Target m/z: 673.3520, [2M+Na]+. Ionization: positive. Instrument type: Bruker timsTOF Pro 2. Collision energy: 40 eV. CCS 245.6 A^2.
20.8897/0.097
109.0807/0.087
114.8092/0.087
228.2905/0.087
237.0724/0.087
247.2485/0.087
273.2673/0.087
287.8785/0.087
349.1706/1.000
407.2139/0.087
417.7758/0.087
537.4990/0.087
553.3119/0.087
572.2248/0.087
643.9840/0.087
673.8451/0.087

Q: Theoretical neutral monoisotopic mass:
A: 325.1802
Q: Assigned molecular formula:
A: C16H24FN3O3
Q: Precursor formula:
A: C32H48F2N6NaO6+
Q: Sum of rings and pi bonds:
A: 6
